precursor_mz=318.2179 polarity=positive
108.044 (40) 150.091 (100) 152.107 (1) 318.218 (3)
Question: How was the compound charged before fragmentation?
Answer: [M+H]+
Question: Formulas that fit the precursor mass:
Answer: C18H27N3O2 (+0.9 ppm), C11H27N9S (-1.2 ppm), C8H25F2N9O2 (+2.2 ppm), C15H28FN3O3 (-2.7 ppm), C17H32ClNO2 (-4.8 ppm); 7 CHNOPSFCl formulas within 5 ppm
Question: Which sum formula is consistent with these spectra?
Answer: C18H27N3O2
Question: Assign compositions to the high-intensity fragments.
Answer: 150.091 C9H12NO+; 108.044 C6H6NO+
Question: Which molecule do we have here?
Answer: 1-CYCLOBUTANECARBONYL-4-[(6-PROPOXYPYRIDIN-3-YL)METHYL]PIPERAZINE
Question: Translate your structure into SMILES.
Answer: c1cc(CN2CCN(C(=O)C3CCC3)CC2)cnc1OCCC
Question: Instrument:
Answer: Orbitrap ID-X
Question: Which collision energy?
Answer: NCE 20%
